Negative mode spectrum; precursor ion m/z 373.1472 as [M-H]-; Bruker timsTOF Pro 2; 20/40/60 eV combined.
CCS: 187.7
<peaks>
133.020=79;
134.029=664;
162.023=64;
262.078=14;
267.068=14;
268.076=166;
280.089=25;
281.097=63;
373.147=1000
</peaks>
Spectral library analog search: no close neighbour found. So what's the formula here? C22H19FN4O. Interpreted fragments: 162.023 C8H3FN2O-; 134.029 C7H3FN2-; 133.020 C7H2FN2-. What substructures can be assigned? amide, benzene ring, pyridine, imidazole, aryl fluoride. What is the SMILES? Cc1ccccc1CN(Cc1cccnc1)C(=O)c1cc(F)cc2[nH]cnc12. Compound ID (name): 6-fluoro-N-[(2-methylphenyl)methyl]-N-[(pyridin-3-yl)methyl]-1H-1,3-benzodiazole-4-carboxamide.
